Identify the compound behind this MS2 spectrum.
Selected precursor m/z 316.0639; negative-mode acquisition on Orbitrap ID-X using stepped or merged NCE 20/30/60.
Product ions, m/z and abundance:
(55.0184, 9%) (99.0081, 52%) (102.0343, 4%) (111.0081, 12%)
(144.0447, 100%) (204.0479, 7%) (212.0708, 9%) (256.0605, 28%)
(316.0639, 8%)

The [M-H]- assignment implies a neutral mass of 316.0639 + 1.0073 = 317.0712 Da.
30 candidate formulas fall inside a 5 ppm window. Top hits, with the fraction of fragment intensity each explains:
C10H16N5O3PS +0.1 ppm, 100%
C9H12FN7O3S +1.7 ppm, 100%
C16H15NO4S -3.2 ppm, 100%
Coverage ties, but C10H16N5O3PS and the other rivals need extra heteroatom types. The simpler C16H15NO4S is right (-3.2 ppm; RDBE 10).
Top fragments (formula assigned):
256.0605 C14H10NO4-, loss of C2H4S
212.0708 C13H10NO2-, loss of C3H4O2S
204.0479 C11H10NOS-, loss of C5H4O3
144.0447 C9H6NO-, loss of C7H8O3S
111.0081 C5H3O3-, loss of C11H11NOS
99.0081 C4H3O3-, loss of C12H11NOS
55.0184 C3H3O-, loss of C13H11NO3S
The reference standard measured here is (8-benzoyl-5-oxo-2,3,6,7-tetrahydro-5H-[1,3]thiazolo[3,2-a]pyridin-6-yl)acetic acid, C16H15NO4S, O=C(O)CC1CC(C(=O)c2ccccc2)=C2SCCN2C1=O.
